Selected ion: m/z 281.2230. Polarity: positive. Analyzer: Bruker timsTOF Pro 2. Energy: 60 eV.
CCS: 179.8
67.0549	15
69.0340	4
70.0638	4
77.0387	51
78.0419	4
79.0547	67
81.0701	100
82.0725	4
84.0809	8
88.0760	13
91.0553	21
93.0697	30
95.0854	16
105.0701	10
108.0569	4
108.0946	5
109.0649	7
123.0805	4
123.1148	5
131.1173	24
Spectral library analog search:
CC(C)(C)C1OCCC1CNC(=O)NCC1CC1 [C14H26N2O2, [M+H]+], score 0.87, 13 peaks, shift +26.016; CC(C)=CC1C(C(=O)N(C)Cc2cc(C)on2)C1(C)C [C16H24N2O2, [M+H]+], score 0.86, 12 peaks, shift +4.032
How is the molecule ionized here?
[M+H]+
Mass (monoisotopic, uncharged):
280.2151
Proposed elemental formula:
C16H28N2O2
Structural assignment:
CC(C)=CC1C(C(=O)N2CCN(CCO)CC2)C1(C)C
